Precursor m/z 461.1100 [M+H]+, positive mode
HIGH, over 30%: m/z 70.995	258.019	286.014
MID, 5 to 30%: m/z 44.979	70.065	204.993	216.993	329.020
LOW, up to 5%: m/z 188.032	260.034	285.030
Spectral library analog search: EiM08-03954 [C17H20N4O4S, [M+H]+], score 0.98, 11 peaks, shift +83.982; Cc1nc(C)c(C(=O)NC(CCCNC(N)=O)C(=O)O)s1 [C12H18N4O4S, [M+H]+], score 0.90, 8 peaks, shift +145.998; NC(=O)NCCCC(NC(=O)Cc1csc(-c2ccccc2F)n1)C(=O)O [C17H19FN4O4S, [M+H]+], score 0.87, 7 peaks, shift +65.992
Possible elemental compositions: C16H22ClN6O6P (+0.1 ppm), C14H24F4O10S (+0.2 ppm), C18H19F3N4O5S (-0.2 ppm), C20H20ClF3N2O5 (+3.1 ppm), C16H19ClF2N8O2S (+4.1 ppm); 191 CHNOPSFCl formulas within 5 ppm
What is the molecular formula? C18H19F3N4O5S
Determine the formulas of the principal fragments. 329.020 C13H8F3N2O3S+; 286.014 C12H7F3NO2S+; 70.065 C4H8N+
Structure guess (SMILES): Cc1nc(-c2ccc(OC(F)(F)F)cc2)sc1C(=O)NC(CCCNC(N)=O)C(=O)O
Which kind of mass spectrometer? Orbitrap ID-X
Energy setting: NCE 60%
